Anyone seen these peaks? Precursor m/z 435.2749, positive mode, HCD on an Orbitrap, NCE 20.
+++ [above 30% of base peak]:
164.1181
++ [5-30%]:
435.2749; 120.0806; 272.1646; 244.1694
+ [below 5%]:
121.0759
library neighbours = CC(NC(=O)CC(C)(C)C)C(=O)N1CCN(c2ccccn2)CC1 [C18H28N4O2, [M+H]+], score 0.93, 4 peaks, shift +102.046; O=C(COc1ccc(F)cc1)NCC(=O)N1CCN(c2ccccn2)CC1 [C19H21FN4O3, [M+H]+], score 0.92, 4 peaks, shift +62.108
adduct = [M+H]+
neutral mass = 434.2682
formula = C26H34N4O2
fragments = 272.1646 C17H22NO2+; 164.1181 C9H14N3+; 120.0806 C8H10N+
diagnostic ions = 120.0806 = phenylalanine immonium
rdbe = 12
smiles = O=C(CC1CCCCC1)NC(Cc1ccccc1)C(=O)N1CCN(c2ccccn2)CC1
name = 2-CYCLOHEXYL-N-{1-OXO-3-PHENYL-1-[4-(PYRIDIN-2-YL)PIPERAZIN-1-YL]PROPAN-2-YL}ACETAMIDE
